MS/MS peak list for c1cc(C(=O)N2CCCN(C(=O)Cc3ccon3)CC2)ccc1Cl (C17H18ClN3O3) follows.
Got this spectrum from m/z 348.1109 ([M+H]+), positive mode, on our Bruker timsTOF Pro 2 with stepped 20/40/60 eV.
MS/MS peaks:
75.024;3 "C6H3+", 110.024;2 "C5H4NO2+", 111.000;40 "C6H4Cl+", 138.995;100 "C7H4ClO+", 196.053;2 "C10H11ClNO+", 239.095;18 "C12H16ClN2O+", 348.111;31 "C17H19ClN3O3+"
